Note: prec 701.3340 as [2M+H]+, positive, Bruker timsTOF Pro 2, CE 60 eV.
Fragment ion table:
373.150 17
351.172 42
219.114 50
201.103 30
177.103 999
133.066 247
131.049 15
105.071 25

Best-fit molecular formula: C21H22N2O3
Parent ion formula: C42H45N4O6+
Label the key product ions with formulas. 219.114 C12H15N2O2+, 177.103 C10H13N2O+, 133.066 C9H9O+
Title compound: 2-(3,4-dihydro-2H-1-benzopyran-4-yl)-N-[3-(2-oxopyrrolidin-1-yl)phenyl]acetamide
Translate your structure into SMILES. c12ccccc1OCCC2CC(=O)Nc1cccc(N2CCCC2=O)c1
